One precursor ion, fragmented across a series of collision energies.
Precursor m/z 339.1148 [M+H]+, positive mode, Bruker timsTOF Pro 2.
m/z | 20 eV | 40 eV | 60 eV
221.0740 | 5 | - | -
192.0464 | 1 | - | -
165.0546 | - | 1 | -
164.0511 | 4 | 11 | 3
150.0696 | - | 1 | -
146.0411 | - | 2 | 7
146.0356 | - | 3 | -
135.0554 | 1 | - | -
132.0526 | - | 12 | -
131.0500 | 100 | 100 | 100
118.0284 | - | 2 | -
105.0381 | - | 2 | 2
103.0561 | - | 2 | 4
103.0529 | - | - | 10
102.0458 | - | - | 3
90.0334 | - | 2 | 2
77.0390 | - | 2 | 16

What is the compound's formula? C19H15FN2O3. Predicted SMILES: O=C1CC(C(=O)NCc2cc3ccccc3o2)c2ccc(F)cc2N1.
